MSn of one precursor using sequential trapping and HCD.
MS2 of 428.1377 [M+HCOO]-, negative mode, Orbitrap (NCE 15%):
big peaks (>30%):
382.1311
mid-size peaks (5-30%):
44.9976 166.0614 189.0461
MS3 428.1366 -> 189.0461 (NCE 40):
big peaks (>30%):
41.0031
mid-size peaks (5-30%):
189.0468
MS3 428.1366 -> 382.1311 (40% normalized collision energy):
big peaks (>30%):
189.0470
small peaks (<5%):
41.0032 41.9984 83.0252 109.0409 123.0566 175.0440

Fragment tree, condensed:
C20H19FN5O5- -(CH2O2)-> C19H17FN5O3-
1. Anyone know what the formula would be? C19H18FN5O3
2. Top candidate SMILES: Cc1cc(=O)n(CC(=O)NCCn2nc(-c3ccc(F)cc3)ccc2=O)cn1
